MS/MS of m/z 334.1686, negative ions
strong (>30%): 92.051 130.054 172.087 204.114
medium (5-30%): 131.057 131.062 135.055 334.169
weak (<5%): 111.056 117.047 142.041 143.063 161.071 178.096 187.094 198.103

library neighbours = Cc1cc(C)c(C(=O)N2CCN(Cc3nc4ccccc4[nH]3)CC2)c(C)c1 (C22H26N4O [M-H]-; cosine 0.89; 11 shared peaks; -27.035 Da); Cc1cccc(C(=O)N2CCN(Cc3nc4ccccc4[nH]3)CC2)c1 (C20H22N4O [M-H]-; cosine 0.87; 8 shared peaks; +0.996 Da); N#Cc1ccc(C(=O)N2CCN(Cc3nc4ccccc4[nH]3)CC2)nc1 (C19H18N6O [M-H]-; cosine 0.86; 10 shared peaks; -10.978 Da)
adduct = [M-H]-
candidate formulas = C16H22FN5O2 (+0.4 ppm), C19H21N5O (+3.8 ppm), C15H27ClFN3O2 (-5.1 ppm); 25 CHNOPSFCl formulas within 10 ppm
formula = C19H21N5O
smiles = Cc1cncc(C(=O)N2CCN(Cc3nc4ccccc4[nH]3)CC2)c1
instrument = Bruker timsTOF Pro 2
collision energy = 40 eV
ccs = 183.3
